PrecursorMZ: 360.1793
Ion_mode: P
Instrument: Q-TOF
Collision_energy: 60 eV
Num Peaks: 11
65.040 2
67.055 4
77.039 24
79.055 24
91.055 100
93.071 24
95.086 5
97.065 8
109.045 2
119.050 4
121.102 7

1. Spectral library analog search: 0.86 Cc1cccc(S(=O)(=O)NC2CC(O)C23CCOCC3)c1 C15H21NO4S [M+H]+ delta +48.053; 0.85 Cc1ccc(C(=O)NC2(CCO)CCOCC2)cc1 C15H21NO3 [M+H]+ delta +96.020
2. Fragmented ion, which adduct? [M+H]+
3. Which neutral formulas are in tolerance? C15H26ClN5O3 (-1.1 ppm), C18H24F3NO3 (+3.3 ppm), C15H26ClF4N3 (-8.7 ppm), C24H22FNO (+9.7 ppm); 55 CHNOPSFCl formulas within 10 ppm
4. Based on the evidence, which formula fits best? C18H24F3NO3
5. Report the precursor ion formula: C18H25F3NO3+
6. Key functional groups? alcohol; secondary amine; benzene ring; trifluoromethyl
7. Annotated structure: OCC(NC1CCC2(CCCO2)CC1)c1ccccc1OC(F)(F)F
